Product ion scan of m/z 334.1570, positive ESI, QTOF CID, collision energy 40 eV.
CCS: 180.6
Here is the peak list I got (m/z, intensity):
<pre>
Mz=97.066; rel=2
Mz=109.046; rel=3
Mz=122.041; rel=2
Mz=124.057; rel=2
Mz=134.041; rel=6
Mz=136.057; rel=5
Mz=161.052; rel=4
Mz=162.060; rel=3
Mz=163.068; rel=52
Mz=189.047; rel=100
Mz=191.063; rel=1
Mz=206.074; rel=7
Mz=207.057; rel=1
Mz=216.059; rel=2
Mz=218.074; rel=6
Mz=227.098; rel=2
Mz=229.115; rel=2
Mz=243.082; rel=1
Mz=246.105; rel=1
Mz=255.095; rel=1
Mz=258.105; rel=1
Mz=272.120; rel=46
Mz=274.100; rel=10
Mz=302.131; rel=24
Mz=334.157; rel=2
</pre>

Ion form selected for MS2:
[M+H]+
Determine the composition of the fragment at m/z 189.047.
C10H6FN2O+
In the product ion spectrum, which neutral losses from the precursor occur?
CH4O (methanol) to 302.131
Any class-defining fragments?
109.046 = fluorobenzyl
Best-fit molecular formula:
C17H20FN3O3
Structural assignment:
COC1(CNC(=O)c2cncn2-c2ccc(F)cc2)CCOCC1
